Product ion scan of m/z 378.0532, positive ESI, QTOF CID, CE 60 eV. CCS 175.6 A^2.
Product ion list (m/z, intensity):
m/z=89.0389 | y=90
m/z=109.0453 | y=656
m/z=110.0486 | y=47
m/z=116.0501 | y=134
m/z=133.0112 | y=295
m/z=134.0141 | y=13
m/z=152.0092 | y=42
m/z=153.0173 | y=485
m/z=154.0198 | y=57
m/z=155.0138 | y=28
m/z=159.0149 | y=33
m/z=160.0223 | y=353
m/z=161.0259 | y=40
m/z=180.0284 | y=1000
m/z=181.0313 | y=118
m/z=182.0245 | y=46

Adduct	[M+H]+
Neutral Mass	377.0457
Formula	C14H11F4N3O3S
Fragments	109.0453 C7H6F+
Diagnostic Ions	109.0453 = fluorobenzyl
Smiles	O=C(Cn1c(-c2ccccc2F)csc1=O)NC(=O)NCC(F)(F)F
